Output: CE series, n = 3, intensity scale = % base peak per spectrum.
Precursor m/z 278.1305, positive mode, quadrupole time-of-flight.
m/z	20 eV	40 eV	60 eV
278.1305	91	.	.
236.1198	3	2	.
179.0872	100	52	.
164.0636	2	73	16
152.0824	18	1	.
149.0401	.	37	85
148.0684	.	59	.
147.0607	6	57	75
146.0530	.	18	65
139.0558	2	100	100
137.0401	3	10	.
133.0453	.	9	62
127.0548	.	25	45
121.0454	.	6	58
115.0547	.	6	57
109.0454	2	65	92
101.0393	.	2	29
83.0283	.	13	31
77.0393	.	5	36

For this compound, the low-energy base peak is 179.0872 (C11H12FO+) and the high-energy base peak is 139.0558 (C8H8FO+).
Q: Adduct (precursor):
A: [M+H]+
Q: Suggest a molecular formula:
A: C14H16FN3O2
Q: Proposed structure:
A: c1cc(OC)c(F)cc1C1CCCN1c1nnc(C)o1
